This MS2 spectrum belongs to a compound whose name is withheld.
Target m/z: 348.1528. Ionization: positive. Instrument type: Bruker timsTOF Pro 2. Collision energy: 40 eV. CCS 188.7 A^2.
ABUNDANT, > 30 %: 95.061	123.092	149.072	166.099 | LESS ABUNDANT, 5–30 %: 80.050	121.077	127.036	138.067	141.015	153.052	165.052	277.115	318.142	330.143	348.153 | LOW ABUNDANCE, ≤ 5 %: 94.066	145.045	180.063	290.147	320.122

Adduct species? [M+H]+. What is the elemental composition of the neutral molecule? C18H19F2N3O2. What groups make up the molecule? amide; benzene ring; pyrazole; aryl fluoride. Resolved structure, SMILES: Cn1nc(C2CC2)cc1C(=O)NC1CCOC1c1ccc(F)c(F)c1.
